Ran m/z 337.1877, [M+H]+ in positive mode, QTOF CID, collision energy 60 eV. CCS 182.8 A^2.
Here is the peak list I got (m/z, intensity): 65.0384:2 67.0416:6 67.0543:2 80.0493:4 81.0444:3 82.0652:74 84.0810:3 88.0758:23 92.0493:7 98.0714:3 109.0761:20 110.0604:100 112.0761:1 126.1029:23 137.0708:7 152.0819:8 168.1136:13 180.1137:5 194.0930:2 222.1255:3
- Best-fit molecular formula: C16H24N4O4
- Output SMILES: COCCN1CC(C(=O)N2CCC(c3noc(C)n3)CC2)CC1=O
- Proper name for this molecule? 1-(2-methoxyethyl)-4-[4-(5-methyl-1,2,4-oxadiazol-3-yl)piperidine-1-carbonyl]pyrrolidin-2-one
